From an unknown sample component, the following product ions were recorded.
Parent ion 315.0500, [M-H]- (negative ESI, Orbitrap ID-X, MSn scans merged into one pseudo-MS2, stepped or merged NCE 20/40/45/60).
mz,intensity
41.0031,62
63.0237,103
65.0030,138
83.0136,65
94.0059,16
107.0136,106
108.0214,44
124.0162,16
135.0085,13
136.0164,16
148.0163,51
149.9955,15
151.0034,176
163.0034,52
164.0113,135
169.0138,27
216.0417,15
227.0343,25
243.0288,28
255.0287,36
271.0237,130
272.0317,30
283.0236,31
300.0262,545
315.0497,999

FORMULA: C16H12O7
SMILES: COc1cc(-c2oc3cc(O)cc(O)c3c(=O)c2O)ccc1O
NAME: Isorhamnetin
REPORTED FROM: Ginkgo biloba, Hippophae rhamnoides, Astragalus mongholicus, Vitis vinifera and 141 more
